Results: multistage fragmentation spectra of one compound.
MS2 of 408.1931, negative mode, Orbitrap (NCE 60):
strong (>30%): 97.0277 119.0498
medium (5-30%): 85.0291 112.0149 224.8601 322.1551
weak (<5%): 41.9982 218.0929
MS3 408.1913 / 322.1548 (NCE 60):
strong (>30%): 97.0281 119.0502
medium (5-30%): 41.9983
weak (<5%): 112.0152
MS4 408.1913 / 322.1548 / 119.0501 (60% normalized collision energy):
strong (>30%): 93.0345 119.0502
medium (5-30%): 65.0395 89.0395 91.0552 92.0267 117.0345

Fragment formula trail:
C23H26N3O4-, minus C4H6O2 gives C19H20N3O2-, minus C11H13N3O gives C8H7O-
adduct	[M-H]-
formula	C23H27N3O4
class	Phenoxyacetic acid derivatives
smiles	Cc1ccc(Cn2nc(CCCc3ccc(OC(C)(C)C(=O)O)cc3)[nH]c2=O)cc1
